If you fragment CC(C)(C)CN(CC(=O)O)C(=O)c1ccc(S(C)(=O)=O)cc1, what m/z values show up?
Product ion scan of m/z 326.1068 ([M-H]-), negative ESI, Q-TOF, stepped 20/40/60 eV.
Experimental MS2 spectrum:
155.018:999[C7H7O2S-] 139.994:215[C6H4O2S-] 326.108:195[C15H20NO5S-] 254.122:186[C13H20NO2S-] 78.987:171[CH3O2S-] 63.964:35[O2S-] 76.033:24[C6H4-] 282.119:21[C14H20NO3S-]
